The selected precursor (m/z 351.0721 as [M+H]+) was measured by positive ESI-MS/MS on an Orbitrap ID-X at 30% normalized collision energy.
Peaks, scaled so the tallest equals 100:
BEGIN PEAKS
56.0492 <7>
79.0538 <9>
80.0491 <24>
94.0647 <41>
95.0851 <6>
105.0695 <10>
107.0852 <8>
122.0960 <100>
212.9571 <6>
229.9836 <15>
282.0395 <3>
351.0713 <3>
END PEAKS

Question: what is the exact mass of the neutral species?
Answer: 350.0656
Question: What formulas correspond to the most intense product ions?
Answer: 229.9836 C9H6ClFNOS+, 212.9571 C9H3ClFOS+, 122.0960 C8H12N+, 107.0852 C8H11+, 105.0695 C8H9+, 94.0647 C6H8N+, 79.0538 C6H7+, 56.0492 C3H6N+
Question: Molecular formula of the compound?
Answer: C17H16ClFN2OS
Question: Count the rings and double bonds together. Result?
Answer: 10
Question: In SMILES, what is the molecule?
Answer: O=C(NN=CC1CC2CCC1C2)c1sc2cc(F)ccc2c1Cl
